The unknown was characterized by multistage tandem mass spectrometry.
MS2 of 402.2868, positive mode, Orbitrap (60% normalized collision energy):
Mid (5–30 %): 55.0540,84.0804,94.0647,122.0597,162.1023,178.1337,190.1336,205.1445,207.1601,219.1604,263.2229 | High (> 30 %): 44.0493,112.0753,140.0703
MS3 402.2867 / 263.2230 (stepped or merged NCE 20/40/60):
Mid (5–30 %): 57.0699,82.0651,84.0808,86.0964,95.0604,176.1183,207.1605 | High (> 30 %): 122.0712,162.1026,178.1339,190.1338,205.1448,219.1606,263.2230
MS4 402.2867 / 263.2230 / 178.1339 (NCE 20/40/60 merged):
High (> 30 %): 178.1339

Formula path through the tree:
C22H36N5O2+, minus C7H9NO2 gives C15H27N4+, minus C5H11N gives C10H16N3+
Which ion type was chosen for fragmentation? [M+H]+. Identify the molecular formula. C22H35N5O2. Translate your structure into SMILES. Cc1cc(CN(CC(C)C)C(=O)C2CCN(C)C(=O)C2)nc(N2CCCCC2)n1.
